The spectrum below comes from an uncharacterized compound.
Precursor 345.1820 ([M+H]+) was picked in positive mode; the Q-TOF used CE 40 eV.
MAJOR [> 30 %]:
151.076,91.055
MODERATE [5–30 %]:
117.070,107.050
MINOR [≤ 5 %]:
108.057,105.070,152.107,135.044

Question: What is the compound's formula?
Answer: C19H24N2O4
Question: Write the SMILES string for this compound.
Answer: COc1ccc(CNC(=O)NC(CO)Cc2ccccc2)cc1OC
